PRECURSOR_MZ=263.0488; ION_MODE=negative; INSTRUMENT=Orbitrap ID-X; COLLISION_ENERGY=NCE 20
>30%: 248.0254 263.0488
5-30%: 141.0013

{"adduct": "[M-H]-", "formula": "C12H12N2O3S", "smiles": "COc1ccc(NS(=O)(=O)c2ccccc2)cn1"}
